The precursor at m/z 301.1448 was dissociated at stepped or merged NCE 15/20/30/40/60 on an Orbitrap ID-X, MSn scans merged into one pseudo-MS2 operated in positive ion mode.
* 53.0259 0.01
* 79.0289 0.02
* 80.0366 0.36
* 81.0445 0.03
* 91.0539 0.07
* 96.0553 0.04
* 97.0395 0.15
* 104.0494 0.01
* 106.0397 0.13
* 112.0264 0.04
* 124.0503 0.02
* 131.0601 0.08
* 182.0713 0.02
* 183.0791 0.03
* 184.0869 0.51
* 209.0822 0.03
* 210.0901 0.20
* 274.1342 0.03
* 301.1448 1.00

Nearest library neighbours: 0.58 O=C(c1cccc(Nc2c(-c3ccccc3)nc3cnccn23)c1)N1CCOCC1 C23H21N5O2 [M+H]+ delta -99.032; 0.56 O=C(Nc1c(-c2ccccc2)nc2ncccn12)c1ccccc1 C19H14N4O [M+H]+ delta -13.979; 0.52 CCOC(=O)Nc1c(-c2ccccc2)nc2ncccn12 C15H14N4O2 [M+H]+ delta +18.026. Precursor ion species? [M+H]+. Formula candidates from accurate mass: C19H16N4 (+0.1 ppm), C12H26Cl2N2O2 (+1.3 ppm), C11H20N6O2S (+2.3 ppm), C18H20O4 (+4.5 ppm); 18 CHNOPSFCl formulas within 5 ppm. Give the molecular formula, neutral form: C19H16N4. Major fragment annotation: 210.0901 C12H10N4+, 209.0822 C12H9N4+, 91.0539 C7H7+. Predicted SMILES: c1ccc(CNc2c(-c3ccccc3)nc3ncccn23)cc1.
